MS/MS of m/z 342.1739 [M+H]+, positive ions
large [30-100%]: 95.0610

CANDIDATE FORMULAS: C18H20FN5O (+4.2 ppm), C14H26ClF2N3O2 (-4.5 ppm), C12H25F2N5O2S (-9.0 ppm); 38 CHNOPSFCl formulas within 10 ppm
FORMULA: C18H20FN5O
GROUPS: amide; tertiary amine; nitrile; benzene ring; pyrrolidine; pyrazole
SMILES: Cn1nccc1CN1CC(F)CC1CNC(=O)c1ccc(C#N)cc1
INSTRUMENT: Bruker timsTOF Pro 2
COLLISION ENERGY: 60 eV
CCS: 184.3
